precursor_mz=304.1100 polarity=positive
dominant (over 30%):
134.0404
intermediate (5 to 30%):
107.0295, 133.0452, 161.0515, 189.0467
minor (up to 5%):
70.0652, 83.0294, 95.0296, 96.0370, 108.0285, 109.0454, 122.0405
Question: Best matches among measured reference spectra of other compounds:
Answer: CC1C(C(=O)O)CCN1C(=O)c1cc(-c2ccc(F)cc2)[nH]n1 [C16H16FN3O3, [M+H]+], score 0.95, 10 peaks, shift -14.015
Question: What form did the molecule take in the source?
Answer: [M+H]+
Question: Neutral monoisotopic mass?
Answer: 303.1019
Question: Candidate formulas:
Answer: C15H14FN3O3 (+2.7 ppm), C8H22N3O5PS (+3.1 ppm), C23H13N (-6.8 ppm), C10H20F3N3S2 (-7.8 ppm); 46 CHNOPSFCl formulas within 10 ppm
Question: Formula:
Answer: C15H14FN3O3
Question: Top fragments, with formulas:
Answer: 189.0467 C10H6FN2O+; 161.0515 C9H6FN2+; 95.0296 C6H4F+
Question: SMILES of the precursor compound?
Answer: O=C(O)C1CCCN1C(=O)c1cc(-c2ccc(F)cc2)[nH]n1
Question: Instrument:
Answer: Bruker timsTOF Pro 2
Question: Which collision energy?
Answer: 60 eV
Question: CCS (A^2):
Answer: 169.6
